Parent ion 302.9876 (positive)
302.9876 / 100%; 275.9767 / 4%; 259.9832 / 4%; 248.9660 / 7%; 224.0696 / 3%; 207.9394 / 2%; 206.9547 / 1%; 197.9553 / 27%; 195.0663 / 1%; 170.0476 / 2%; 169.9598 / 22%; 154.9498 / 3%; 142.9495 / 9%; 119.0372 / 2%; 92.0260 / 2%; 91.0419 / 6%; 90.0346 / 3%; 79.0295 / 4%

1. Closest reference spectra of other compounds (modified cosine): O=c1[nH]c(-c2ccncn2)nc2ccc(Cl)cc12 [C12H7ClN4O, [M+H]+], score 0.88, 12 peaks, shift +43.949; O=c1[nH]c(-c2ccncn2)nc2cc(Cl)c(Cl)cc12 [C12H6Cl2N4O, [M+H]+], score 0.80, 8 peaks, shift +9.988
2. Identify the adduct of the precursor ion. [M+H]+
3. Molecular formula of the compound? C12H7BrN4O
4. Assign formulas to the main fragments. 79.0295 C4H3N2+
5. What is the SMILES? O=c1[nH]c(-c2ccncn2)nc2ccc(Br)cc12
6. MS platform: Bruker timsTOF Pro 2
7. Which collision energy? stepped 20/40/60 eV
8. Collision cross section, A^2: 154.4
